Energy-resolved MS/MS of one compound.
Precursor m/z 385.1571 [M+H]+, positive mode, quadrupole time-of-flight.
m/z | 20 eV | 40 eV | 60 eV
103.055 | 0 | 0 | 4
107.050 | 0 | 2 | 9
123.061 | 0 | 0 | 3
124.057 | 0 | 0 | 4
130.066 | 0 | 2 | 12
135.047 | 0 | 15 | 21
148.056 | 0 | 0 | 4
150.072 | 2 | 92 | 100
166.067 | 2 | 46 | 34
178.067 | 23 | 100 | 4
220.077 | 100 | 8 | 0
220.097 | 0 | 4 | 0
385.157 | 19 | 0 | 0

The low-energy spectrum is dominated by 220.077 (C12H11FNO2+), the high-energy spectrum by 150.072 (C9H9FN+).
FORMULA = C21H21FN2O4
SMILES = CN(Cc1ccc(C(=O)O)cc1)C(=O)CCN1C(=O)CCc2cc(F)ccc21
